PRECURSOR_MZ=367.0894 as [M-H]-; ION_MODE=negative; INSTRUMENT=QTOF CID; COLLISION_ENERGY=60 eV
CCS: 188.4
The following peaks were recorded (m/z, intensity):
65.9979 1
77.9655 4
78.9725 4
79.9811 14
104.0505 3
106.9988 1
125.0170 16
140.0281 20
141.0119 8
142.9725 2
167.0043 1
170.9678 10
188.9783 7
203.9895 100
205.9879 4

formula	C17H21ClN2O3S
smiles	c1c(Cl)ccc(C)c1S(=O)(=O)Nc1onc(C2CCCCC2)c1C
